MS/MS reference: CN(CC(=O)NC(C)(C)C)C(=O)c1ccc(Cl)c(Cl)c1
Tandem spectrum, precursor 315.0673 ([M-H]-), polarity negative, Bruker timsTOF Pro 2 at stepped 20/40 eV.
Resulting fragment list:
**short (<5%)** 206.005
**medium (5-30%)** 180.022,200.983,216.007
**tall (>30%)** 200.976,215.998
CCS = 172.4
